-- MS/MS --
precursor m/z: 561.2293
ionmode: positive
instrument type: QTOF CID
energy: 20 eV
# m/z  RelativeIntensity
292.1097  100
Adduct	[2M+Na]+
Formula	C12H19N3O2S
